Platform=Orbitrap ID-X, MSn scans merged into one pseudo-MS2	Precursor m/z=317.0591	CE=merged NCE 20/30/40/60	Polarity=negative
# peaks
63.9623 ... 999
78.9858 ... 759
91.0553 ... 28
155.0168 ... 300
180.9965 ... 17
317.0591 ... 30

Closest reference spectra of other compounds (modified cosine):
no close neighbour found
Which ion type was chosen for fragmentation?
[M-H]-
Formulas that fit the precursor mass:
C9H15N6O3PS (-0.1 ppm), C16H15FN2S2 (+1.0 ppm), C13H16F2N2OS2 (-2.6 ppm), C15H14N2O4S (-3.3 ppm), C15H11F5O2 (-4.9 ppm); 38 CHNOPSFCl formulas within 5 ppm
Predicted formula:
C15H14N2O4S
Fragment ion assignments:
155.0168 C7H7O2S-, 78.9858 CH3O2S-, 63.9623 O2S-
Substructure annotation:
amide, sulfone, nitrile, benzene ring, furan
Top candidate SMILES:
Cc1oc(NC(=O)CS(=O)(=O)c2ccccc2)c(C#N)c1C
